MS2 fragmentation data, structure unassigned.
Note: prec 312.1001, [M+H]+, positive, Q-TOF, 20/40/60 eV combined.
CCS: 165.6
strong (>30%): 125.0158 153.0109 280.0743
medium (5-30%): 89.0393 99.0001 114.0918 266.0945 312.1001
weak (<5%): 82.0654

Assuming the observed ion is [M+H]+, M is 312.1001 - 1.0073 = 311.0928 Da.
There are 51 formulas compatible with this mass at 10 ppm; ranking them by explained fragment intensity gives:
C15H18ClNO4 +1.2 ppm, 100%
C14H18NO5P +1.8 ppm, 100%
C12H20F2NO2PS +2.5 ppm, 100%
C13H14FN3O5 +3.5 ppm, 100%
Fragment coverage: C15H18ClNO4 equals C14H18NO5P. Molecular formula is C15H18ClNO4 (+1.2 ppm, RDBE 7).
Interpretation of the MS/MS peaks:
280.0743 C14H15ClNO3+, loss of methanol (CH4O)
266.0945 C14H17ClNO2+, loss of formic acid (or H2O + CO) (CH2O2)
153.0109 C8H6ClO+, loss of C7H13NO3
125.0158 C7H6Cl+, loss of C8H13NO4; chlorobenzyl
114.0918 C6H12NO+, loss of C9H7ClO3
Taken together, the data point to 1-(5-chloro-2-methylbenzoyl)-2-(methoxymethyl)pyrrolidine-2-carboxylic acid (C15H18ClNO4; COCC1(C(=O)O)CCCN1C(=O)c1cc(Cl)ccc1C).
Similar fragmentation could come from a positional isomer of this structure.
